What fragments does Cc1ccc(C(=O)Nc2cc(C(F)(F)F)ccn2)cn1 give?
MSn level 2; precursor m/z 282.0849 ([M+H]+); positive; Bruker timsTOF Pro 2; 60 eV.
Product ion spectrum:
65.0390 (11), 67.0545 (3), 75.0046 (7), 77.0390 (4), 78.0341 (34)
92.0498 (54), 93.0572 (24), 94.0655 (100), 110.0603 (2), 120.0452 (3)
126.0155 (40), 141.0578 (3), 146.0217 (96), 167.0610 (4), 168.0677 (3)
189.0275 (14)
CCS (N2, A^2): 159.7
